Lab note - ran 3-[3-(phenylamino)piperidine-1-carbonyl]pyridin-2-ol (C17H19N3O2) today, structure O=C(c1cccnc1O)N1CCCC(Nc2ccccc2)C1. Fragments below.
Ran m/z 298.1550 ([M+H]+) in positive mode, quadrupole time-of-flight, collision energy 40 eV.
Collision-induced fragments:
122.024 100
84.081 40
94.029 9
205.098 7
151.050 4
160.112 3
